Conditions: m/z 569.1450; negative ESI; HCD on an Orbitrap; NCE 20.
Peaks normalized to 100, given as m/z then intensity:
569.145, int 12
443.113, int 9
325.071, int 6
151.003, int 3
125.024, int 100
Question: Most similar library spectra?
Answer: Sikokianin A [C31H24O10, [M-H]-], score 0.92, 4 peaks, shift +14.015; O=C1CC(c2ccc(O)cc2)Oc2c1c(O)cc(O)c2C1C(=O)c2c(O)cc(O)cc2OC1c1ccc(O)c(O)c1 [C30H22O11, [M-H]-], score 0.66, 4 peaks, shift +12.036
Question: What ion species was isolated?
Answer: [M-H]-
Question: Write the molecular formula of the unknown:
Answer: C32H26O10
Question: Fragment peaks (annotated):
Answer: 443.113 C26H19O7-; 325.071 C18H13O6-; 125.024 C6H5O3-
Question: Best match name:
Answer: (-)-CHAMAEJASMENIN B
Question: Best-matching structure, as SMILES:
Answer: COc1ccc(C2Oc3cc(O)cc(O)c3C(=O)C2C2C(=O)c3c(O)cc(O)cc3OC2c2ccc(OC)cc2)cc1
